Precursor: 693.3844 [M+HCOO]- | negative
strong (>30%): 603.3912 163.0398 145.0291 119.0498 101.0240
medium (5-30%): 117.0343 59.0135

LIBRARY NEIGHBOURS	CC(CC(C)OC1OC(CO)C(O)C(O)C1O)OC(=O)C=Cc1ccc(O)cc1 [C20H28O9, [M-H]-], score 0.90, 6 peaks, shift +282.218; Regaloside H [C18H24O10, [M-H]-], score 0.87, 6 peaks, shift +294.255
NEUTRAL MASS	648.3873
FORMULA	C36H56O10
FRAGMENTS	163.0398 C9H7O3-, 145.0291 C9H5O2-, 119.0498 C8H7O-
DIAGNOSTIC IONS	59.0135 = acetate or sugar cross-ring ion
RDBE	9
CLASS	Lipids and lipid-like molecules > Prenol lipids > Terpene glycosides
NP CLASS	Terpenoids > Triterpenoids > Ursane and Taraxastane triterpenoids
SMILES	CC1CCC2(C(=O)O)CCC3(C(=O)O)C(=CCC4C5(C)CCC(OC6OC(CO)C(O)C(O)C6O)C(C)(C)C5CCC43C)C2C1C
NAME	Quinovic acid 3-O-beta-D-glucoside
REPORTED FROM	Tetraena coccinea, Nauclea diderrichii, Guettarda platypoda, among others
INSTRUMENT	Orbitrap ID-X
COLLISION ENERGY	60% (normalized)
